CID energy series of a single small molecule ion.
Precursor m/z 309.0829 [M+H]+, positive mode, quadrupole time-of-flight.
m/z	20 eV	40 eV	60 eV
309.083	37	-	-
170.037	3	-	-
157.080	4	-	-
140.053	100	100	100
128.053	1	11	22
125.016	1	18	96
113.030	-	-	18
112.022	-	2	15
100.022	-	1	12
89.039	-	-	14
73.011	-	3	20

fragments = 140.053 C7H10NS+, 128.053 C6H10NS+, 125.016 C7H6Cl+, 113.030 C5H7NS+, 112.022 C5H6NS+, 100.022 C4H6NS+, 89.039 C7H5+
formula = C15H17ClN2OS
smiles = Cc1csc(C(C)CNC(=O)Cc2ccccc2Cl)n1
